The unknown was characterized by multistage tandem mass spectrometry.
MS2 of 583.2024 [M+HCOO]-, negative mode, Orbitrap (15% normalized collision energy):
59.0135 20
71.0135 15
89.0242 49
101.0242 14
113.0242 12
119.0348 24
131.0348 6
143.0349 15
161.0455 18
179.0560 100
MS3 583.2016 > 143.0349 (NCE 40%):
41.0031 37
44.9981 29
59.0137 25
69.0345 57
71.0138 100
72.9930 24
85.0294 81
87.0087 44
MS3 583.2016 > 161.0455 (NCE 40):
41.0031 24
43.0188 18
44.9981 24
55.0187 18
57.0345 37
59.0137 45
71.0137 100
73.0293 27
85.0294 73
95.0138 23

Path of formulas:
C27H35O14- -(C21H28O10)-> C6H7O4-
C27H35O14- -(C21H26O9)-> C6H9O5-
{"formula": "C26H34O12", "class": "Lignan glycosides", "smiles": "COc1cc(C2OCC(C(OC3OC(CO)C(O)C(O)C3O)c3ccc(O)c(OC)c3)C2CO)ccc1O", "name": "Tanegoside (Not validated)"}
